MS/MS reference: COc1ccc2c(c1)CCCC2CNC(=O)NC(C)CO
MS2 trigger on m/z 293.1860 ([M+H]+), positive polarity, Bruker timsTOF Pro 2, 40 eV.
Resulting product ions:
76.0766: 10
91.0551: 4
105.0704: 4
121.0654: 11
133.0650: 5
143.0861: 4
145.0655: 5
146.0730: 14
147.0808: 13
160.0888: 28
175.1125: 100
CCS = 163.5
